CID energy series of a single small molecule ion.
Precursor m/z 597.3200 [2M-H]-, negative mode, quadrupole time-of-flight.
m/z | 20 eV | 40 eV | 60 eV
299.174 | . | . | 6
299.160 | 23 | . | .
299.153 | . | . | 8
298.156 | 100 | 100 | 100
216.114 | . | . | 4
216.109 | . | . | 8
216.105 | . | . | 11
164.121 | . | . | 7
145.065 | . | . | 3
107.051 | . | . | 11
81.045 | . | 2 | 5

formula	C17H21N3O2
smiles	Cc1cnn(C2CCCN(C(=O)Cc3cccc(O)c3)C2)c1
name	2-(3-hydroxyphenyl)-1-[3-(4-methyl-1H-pyrazol-1-yl)piperidin-1-yl]ethan-1-one
